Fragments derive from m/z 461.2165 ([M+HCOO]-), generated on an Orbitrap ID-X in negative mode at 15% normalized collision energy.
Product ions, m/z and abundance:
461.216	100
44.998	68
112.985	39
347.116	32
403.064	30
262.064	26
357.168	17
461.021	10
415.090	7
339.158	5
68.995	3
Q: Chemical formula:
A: C24H32O6
Q: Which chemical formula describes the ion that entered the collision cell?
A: C25H33O8-
Q: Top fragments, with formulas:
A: 357.168 C21H25O5-; 339.158 C21H23O4-
Q: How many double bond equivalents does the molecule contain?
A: 9
Q: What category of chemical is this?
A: Steroids and steroid derivatives / Hydroxysteroids
Q: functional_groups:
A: ketone, alcohol, steroid-type tetracycle
Q: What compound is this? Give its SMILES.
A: CC1(C)OC2CC3C4CCC5=CC(=O)C=CC5(C)C4C(O)CC3(C)C2(C(=O)CO)O1
Q: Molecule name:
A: Desonide
